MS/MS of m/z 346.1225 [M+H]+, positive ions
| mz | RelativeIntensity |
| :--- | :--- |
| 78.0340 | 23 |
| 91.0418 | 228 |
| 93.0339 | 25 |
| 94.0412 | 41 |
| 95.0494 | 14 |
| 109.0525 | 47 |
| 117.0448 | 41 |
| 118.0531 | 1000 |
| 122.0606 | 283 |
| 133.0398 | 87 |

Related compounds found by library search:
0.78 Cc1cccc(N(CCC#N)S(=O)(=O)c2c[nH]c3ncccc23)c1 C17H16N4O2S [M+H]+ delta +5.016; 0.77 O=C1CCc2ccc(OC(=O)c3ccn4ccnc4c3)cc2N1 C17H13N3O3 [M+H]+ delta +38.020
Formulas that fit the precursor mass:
C15H13F2N7O (+0.8 ppm), C17H19N3O3S (+1.5 ppm), C13H25ClFNO4S (-7.1 ppm), C10H24N3O6PS (+8.3 ppm); 73 CHNOPSFCl formulas within 10 ppm
What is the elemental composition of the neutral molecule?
C17H19N3O3S
Write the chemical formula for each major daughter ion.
122.0606 C7H8NO+; 118.0531 C7H6N2+; 91.0418 C6H5N+
In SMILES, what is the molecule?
CC(C)CN(c1cccc(O)c1)S(=O)(=O)c1c[nH]c2ncccc12
Which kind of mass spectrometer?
Bruker timsTOF Pro 2
CE:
60 eV
CCS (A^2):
183.4
